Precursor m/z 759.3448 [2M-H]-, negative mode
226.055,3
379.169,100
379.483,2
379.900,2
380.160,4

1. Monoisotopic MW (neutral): 380.1770
2. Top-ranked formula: C19H28N2O4S
3. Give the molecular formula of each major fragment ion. 226.055 C10H12NO3S-
4. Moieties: amide; sulfonamide; benzene ring
5. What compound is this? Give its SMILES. c1(S(=O)(=O)NC(CC(N)=O)C2CCCCC2)cccc2c1OC(C)(C)C2
6. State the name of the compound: 3-cyclohexyl-3-(2,2-dimethyl-2,3-dihydro-1-benzofuran-7-sulfonamido)propanamide
7. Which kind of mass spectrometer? Bruker timsTOF Pro 2
8. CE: 40 eV
9. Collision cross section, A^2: 268.4
